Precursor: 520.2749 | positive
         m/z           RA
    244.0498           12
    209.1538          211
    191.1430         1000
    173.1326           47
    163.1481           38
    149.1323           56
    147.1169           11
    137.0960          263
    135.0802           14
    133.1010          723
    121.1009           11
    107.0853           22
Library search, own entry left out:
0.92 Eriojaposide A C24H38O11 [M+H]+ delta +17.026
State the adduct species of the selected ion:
[M+NH4]+
Formulas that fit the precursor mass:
C26H35FN4O3S (-0.6 ppm), C24H38O11 (-0.7 ppm), C18H39N4O10P (+1.4 ppm), C17H36ClFN8O6 (-3.9 ppm); 116 CHNOPSFCl formulas within 5 ppm
Composition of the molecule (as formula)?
C24H38O11
Which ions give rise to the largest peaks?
209.1538 C13H21O2+; 191.1430 C13H19O+; 149.1323 C11H17+; 137.0960 C9H13O+; 133.1010 C10H13+
To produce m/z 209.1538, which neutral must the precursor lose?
C11H21NO9
Inferred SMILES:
C1(O)C(OC2C(OC(C)C=CC3C(C)=CC(=O)CC3(C)C)OC(CO)C(O)C2O)OCC1(O)CO
Which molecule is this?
Salvionoside B
The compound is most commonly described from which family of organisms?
Fabaceae
Instrument:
Orbitrap ID-X
Energy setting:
NCE 30
